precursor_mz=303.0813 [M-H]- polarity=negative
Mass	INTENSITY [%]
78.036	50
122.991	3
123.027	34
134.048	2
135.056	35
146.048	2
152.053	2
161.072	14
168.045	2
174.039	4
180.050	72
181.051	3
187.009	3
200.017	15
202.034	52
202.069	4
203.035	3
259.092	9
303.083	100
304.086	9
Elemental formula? C15H16N2O3S. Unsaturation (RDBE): 9. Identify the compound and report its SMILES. CC(Cc1ccsc1)N(C)C(=O)c1ccc(C(=O)O)nc1. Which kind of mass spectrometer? Bruker timsTOF Pro 2. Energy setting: 20/40/60 eV combined. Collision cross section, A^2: 178.4.
